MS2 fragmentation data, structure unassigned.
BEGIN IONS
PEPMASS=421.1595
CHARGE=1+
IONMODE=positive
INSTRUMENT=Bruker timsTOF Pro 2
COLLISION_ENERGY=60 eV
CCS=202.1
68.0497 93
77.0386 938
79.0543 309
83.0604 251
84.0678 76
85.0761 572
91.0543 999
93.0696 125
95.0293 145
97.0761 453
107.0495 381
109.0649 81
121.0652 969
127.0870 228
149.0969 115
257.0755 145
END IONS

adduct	[M+H]+
fragments	121.0652 C8H9O+, 91.0543 C7H7+, 77.0386 C6H5+
formula	C21H25FN2O4S
groups	amide; sulfonamide; benzene ring; piperazine; aryl fluoride
smiles	CC(C)c1ccccc1OCC(=O)N1CCN(S(=O)(=O)c2ccc(F)cc2)CC1
